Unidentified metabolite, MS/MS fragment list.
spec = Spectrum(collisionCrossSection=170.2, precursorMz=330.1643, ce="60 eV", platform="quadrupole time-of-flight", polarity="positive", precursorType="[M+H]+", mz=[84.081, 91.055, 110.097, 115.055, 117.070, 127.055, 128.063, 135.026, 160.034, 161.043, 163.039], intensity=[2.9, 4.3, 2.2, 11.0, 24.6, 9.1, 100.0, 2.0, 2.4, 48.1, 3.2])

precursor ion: C18H24N3OS+
fragments: 161.043 C10H9S+, 91.055 C7H7+
formula: C18H23N3OS
rdbe: 9
smiles: CC(NC(=O)NCC1=CCN(C)CC1)c1cc2ccccc2s1
